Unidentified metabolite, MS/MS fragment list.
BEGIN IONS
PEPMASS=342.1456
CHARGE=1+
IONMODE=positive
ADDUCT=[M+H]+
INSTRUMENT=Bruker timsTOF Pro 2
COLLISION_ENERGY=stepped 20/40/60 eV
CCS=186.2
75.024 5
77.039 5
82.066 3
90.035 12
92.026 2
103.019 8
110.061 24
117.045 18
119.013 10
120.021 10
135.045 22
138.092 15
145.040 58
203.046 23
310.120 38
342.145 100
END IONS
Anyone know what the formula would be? C18H19N3O4
Top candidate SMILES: CCc1noc(CC)c1Cc1nc(-c2cccc(C(=O)OC)c2)no1
